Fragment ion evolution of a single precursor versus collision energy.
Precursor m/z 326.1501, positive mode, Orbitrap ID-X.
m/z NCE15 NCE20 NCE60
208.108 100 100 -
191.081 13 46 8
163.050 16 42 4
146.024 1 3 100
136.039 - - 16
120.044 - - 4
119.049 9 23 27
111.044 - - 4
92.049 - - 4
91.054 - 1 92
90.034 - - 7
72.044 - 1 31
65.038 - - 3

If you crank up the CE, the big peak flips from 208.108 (C10H14N3O2+) to 146.024 (C8H4NO2+).
Fragmented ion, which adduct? [M+H]+. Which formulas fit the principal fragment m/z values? 208.108 C10H14N3O2+; 191.081 C10H11N2O2+; 163.050 C8H7N2O2+; 146.024 C8H4NO2+; 119.049 C8H7O+; 91.054 C7H7+; 72.044 C3H6NO+. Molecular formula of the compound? C18H19N3O3. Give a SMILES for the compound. CN(C)C(=O)c1cccc(NC(=O)NC2COc3ccccc32)c1.
